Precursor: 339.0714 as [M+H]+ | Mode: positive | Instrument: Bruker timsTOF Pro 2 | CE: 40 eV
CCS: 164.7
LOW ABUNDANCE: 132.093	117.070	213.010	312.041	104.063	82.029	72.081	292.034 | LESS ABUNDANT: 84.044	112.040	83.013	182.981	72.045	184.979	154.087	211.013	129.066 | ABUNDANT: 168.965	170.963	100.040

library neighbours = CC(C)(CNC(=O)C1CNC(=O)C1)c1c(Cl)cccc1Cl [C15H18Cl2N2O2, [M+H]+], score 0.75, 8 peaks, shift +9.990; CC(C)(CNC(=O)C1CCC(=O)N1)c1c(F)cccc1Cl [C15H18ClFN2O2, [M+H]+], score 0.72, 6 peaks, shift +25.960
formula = C15H19BrN2O2
precursor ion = C15H20BrN2O2+
fragments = 211.013 C10H12Br+; 182.981 C8H8Br+; 154.087 C8H12NO2+; 112.040 C5H6NO2+; 100.040 C4H6NO2+; 84.044 C4H6NO+; 83.013 C4H3O2+; 72.045 C3H6NO+
groups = amide, lactam, benzene ring, aryl bromide
smiles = CC(C)(CNC(=O)C1CNC(=O)C1)c1cccc(Br)c1
